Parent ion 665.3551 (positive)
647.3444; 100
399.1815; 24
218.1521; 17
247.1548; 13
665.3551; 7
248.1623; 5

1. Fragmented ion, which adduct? [M+H]+
2. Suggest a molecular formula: C37H44N8O4
3. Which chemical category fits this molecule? Diazinanes / Piperazines
4. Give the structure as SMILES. CC1CN(C2COC2)CCN1c1ccc(Nc2cc(-c3ccnc(N4CCn5c(cc6c5CC(C)(C)C6)C4=O)c3CO)cn(C)c2=O)nc1
5. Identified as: Fenebrutinib
6. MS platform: Orbitrap ID-X
7. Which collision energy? 30% (normalized)
